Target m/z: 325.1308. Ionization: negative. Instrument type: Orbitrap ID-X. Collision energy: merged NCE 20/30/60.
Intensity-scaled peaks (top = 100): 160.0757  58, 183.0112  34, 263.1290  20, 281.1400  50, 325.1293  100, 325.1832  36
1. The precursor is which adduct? [M-H]-
2. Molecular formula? C17H18N4O3
3. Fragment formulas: 281.1400 C16H17N4O-; 263.1290 C16H15N4-
4. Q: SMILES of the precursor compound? Cc1cc(C(=O)O)nc(N2CCCC(C(=O)c3ccccn3)C2)n1
